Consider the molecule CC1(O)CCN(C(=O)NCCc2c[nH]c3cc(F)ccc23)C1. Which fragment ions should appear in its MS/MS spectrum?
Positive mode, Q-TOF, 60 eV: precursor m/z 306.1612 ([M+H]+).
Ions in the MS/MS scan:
{"msms": [[68.0503,5],[82.0659,15],[84.0813,83],[109.0457,18],[115.0552,87],[133.0459,27],[135.0567,62],[142.0661,20],[145.0456,19],[146.0409,12],[161.0643,75],[162.0728,100]]}
